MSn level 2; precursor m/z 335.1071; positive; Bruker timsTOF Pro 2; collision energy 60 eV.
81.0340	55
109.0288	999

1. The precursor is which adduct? [M+H]+
2. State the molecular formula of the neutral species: C16H18N2O4S
3. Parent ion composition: C16H19N2O4S+
4. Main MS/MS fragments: 109.0288 C6H5O2+, 81.0340 C5H5O+
5. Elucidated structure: Cc1ccoc1C(=O)N1CCN(S(=O)(=O)c2ccccc2)CC1
